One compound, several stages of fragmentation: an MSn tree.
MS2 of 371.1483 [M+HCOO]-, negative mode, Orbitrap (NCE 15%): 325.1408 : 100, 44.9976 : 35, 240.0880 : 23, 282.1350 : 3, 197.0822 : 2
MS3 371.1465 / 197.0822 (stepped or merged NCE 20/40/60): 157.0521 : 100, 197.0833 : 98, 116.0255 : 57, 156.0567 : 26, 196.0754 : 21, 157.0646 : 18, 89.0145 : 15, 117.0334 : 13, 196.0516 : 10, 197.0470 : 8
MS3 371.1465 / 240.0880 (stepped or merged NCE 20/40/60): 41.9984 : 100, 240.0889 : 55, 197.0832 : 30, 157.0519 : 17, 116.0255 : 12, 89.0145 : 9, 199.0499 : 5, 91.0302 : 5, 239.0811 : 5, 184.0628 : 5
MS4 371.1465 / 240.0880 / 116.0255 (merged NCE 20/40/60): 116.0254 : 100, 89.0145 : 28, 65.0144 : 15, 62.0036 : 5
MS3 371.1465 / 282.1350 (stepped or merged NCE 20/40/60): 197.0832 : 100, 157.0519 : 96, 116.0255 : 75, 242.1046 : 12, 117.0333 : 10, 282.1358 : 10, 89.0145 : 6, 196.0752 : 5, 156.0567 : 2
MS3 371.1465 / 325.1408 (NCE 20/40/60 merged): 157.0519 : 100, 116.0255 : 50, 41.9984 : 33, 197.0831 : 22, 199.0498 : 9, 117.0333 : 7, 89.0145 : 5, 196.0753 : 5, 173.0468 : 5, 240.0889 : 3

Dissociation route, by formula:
C17H19N6O4-, minus C5H9NO3 gives C12H10N5O-, minus C6H8N2O gives C6H2N3-
C17H19N6O4-, minus CH2O2 gives C16H17N6O2-
1. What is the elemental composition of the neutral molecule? C16H18N6O2
2. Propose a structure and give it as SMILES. CC(C)NC(=O)Cc1nnc2cc(-c3nc(C4CC4)no3)ccn12
3. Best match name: 2-[7-(3-CYCLOPROPYL-1,2,4-OXADIAZOL-5-YL)-[1,2,4]TRIAZOLO[4,3-A]PYRIDIN-3-YL]-N-(PROPAN-2-YL)ACETAMIDE
